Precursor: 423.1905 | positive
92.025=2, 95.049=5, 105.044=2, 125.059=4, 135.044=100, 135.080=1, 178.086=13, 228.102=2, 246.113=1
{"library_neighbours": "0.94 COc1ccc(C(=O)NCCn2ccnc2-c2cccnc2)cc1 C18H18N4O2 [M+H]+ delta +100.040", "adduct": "[M+H]+", "neutral_mass": "422.1842", "formula": "C24H26N2O5", "fragments": "178.086 C10H12NO2+; 135.044 C8H7O2+; 125.059 C7H9O2+; 95.049 C6H7O+", "smiles": "COc1ccc(C(=O)N2CCn3cccc3C2c2cc(OC)c(OC)c(OC)c2)cc1", "instrument": "Orbitrap ID-X", "collision_energy": "60% (normalized)"}
